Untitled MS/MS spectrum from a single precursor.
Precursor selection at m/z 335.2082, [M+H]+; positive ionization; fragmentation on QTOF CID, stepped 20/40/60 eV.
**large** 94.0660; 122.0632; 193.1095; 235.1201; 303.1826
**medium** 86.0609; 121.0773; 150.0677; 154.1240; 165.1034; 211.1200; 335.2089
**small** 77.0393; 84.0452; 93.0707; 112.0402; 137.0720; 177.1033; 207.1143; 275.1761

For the [M+H]+ case the neutral comes to 335.2082 - 1.0073 = 334.2009 Da.
Of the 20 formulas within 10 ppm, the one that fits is C17H26N4O3 (+1.3 ppm, RDBE 7).
Fragments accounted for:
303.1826 C16H23N4O2+, loss of methanol (CH4O)
235.1201 C11H15N4O2+, loss of C6H12O
211.1200 C9H15N4O2+, loss of C8H12O
193.1095 C9H13N4O+, loss of C8H14O2
154.1240 C9H16NO+, loss of C8H11N3O2
150.0677 C7H8N3O+, loss of C10H19NO2
94.0660 C6H8N+, loss of C11H19N3O3
86.0609 C4H8NO+, loss of C13H19N3O2
77.0393 C6H5+, loss of C11H22N4O3
Bond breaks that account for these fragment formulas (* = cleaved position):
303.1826 *C1CCCC1C1COCCN1C(=O)C1CCCc2[nH]nnc21
235.1201 *C1COCCN1C(=O)C1CCCc2[nH]nnc21
211.1200 *OCCN(*)C(=O)C1CCCc2[nH]nnc21
193.1095 *CCN(*)C(=O)C1CCCc2[nH]nnc21
We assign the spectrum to 4-[3-(2-methoxycyclopentyl)morpholine-4-carbonyl]-4,5,6,7-tetrahydro-1H-1,2,3-benzotriazole, formula C17H26N4O3, SMILES COC1CCCC1C1COCCN1C(=O)C1CCCc2[nH]nnc21.
